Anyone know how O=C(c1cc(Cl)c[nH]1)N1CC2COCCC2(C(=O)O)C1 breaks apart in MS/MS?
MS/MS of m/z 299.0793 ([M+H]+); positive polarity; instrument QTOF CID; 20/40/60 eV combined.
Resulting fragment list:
ProductMz = 82.065 97.065 99.995 126.092 127.990 154.086 172.097 299.080
Abundance = 2 5 6 45 15 4 100 10
ann = [C5H8N+] [C6H9O+] [C4H3ClN+] [C7H12NO+] [C5H3ClNO+] [C8H12NO2+] [C8H14NO3+] [C13H16ClN2O4+]
